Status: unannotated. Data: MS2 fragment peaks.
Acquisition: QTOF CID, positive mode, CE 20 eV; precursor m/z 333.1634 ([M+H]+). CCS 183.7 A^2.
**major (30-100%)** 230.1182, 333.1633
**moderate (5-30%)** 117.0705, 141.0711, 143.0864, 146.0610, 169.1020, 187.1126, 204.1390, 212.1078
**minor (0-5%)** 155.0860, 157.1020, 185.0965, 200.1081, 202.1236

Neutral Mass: 332.1558
Precursor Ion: C18H25N2O2S+
Fragments: 230.1182 C14H16NO2+, 187.1126 C13H15O+, 169.1020 C13H13+
Formula: C18H24N2O2S
Smiles: O=C(NC1CCSC1)N1CC(c2ccccc2)C2COCCC21
